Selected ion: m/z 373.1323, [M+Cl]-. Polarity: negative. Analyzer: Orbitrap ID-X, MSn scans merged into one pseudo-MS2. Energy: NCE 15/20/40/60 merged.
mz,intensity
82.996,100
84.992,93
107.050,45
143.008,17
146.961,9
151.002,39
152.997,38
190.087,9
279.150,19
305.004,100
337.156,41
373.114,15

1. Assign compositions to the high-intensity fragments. 337.156 C20H21N2O3-, 279.150 C18H19N2O-, 107.050 C7H7O-
2. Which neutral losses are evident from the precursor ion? ClH (hydrogen chloride) to 337.156
3. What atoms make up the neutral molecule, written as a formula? C20H22N2O3
4. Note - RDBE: 11
5. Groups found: amide; benzene ring
6. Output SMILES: O(CC(=O)Nc1cccc(NC(=O)C2CC2)c1C)c1cccc(C)c1
